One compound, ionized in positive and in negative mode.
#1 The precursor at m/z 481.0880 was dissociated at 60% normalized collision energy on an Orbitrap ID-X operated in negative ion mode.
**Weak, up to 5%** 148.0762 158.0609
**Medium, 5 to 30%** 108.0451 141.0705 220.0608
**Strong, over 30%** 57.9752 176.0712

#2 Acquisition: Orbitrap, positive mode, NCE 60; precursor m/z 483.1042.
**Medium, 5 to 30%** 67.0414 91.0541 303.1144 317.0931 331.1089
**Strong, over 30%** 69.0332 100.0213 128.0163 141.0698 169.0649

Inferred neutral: 482.0953 from 481.0880 as [M-H]-; 482.0969 from 483.1042 as [M+H]+
Formula: C24H22N2O5S2
Fragments: from the [M-H]- precursor, 220.0608 C11H10NO4-, 176.0712 C10H10NO2-, 148.0762 C9H10NO-, 108.0451 C6H6NO-, 57.9752 CNS-
Smiles: C(CCN1C(=O)C(=CC(C)=Cc2ccccc2)SC1=S)C(=O)Nc1ccc(C(=O)O)c(O)c1
